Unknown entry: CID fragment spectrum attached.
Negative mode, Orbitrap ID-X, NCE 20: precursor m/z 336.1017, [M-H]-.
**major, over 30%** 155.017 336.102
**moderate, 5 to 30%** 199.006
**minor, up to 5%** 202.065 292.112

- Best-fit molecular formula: C15H19N3O4S
- Annotated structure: Cc1ccc(S(=O)(=O)Nc2cc(C(C)(C)C)[nH]n2)cc1C(=O)O
